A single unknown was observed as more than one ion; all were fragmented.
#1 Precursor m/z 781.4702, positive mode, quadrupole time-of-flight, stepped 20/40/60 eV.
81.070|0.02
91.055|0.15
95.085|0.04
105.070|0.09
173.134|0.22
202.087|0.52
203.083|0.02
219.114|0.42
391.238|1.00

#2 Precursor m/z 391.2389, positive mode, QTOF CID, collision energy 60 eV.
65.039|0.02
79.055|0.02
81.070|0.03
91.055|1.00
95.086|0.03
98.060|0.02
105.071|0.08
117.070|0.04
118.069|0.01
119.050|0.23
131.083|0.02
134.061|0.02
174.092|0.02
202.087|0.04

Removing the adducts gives 390.2315 from 781.4702 as [2M+H]+, 390.2316 from 391.2389 as [M+H]+.
Q: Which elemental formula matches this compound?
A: C25H30N2O2
Q: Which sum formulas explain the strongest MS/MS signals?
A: from the [2M+H]+ precursor, 391.238 C25H31N2O2+, 219.114 C12H15N2O2+, 202.087 C12H12NO2+, 173.134 C13H17+, 91.055 C7H7+
Q: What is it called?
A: N-[cyclohexyl(phenyl)methyl]-3-[(2-oxopyrrolidin-1-yl)methyl]benzamide
Q: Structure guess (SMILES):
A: O=C(NC(c1ccccc1)C1CCCCC1)c1cccc(CN2CCCC2=O)c1
